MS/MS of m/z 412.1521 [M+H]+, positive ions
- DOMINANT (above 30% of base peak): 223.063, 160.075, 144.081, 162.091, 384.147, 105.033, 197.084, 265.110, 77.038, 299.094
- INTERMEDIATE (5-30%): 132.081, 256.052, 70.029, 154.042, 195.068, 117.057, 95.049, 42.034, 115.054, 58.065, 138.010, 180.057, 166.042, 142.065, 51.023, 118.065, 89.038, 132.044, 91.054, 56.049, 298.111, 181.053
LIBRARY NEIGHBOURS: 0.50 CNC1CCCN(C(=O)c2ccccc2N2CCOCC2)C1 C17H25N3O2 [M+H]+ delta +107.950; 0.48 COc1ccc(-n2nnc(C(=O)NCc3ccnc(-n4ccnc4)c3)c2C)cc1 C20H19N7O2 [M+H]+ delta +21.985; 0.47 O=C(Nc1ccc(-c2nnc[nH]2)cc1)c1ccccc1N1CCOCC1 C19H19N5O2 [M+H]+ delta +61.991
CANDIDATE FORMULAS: C19H26NO7P (+0.3 ppm), C21H22ClN5O2 (-3.4 ppm), C14H27ClF4N3O2P (-4.2 ppm); 77 CHNOPSFCl formulas within 5 ppm
FORMULA: C21H22ClN5O2
FRAGMENTS: 265.110 C14H18ClN2O+; 223.063 C11H12ClN2O+; 197.084 C10H14ClN2+; 154.042 C8H9ClN+; 144.081 C10H10N+; 132.081 C9H10N+; 77.038 C6H5+; 70.029 C3H4NO+
GROUPS: amide; aniline nitrogen; benzene ring; piperazine; aryl chloride
SMILES: CCC(C(=O)N1CCN(c2cccc(Cl)c2)CC1)n1nnc2ccccc2c1=O
INSTRUMENT: Orbitrap ID-X, MSn scans merged into one pseudo-MS2
COLLISION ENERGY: stepped or merged NCE 15/20/40/60
